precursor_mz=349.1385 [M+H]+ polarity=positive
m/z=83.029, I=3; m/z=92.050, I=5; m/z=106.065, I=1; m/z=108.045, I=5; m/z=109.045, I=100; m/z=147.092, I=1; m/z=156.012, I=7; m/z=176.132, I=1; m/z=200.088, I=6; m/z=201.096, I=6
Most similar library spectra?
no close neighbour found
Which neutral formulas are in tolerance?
C18H21FN2O2S (+1.3 ppm), C9H22ClFN6O5 (-3.4 ppm), C23H21ClO (+9.0 ppm), C15H22ClF5O (+9.4 ppm), C14H22F5O2P (+10.0 ppm); 87 CHNOPSFCl formulas within 10 ppm
From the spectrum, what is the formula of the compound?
C18H21FN2O2S
Give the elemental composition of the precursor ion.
C18H22FN2O2S+
Annotate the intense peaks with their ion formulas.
200.088 C13H11FN+; 156.012 C6H6NO2S+; 109.045 C7H6F+; 92.050 C6H6N+
Key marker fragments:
109.045 = fluorobenzyl
Predicted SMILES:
O=S(=O)(NC1CCCC1)c1ccc(NCc2ccc(F)cc2)cc1
MS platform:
Bruker timsTOF Pro 2
CE:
40 eV
CCS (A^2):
175.7
